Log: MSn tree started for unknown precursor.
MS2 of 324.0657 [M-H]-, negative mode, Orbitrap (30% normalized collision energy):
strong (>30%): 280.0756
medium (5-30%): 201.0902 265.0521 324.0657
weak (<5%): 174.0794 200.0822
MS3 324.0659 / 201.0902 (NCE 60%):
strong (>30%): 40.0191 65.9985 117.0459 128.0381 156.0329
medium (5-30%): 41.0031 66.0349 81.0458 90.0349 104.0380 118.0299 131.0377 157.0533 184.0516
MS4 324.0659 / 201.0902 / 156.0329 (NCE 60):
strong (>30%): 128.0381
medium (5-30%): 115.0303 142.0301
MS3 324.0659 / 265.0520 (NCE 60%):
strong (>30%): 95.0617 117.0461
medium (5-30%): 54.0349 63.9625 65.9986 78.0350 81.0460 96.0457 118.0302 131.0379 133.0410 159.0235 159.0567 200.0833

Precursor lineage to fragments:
C13H14N3O5S-, minus C2H3O2 gives C11H11N3O3S-
FORMULA: C13H15N3O5S
SMILES: COc1ccc(C(=O)O)c(NS(=O)(=O)c2cn(C)nc2C)c1
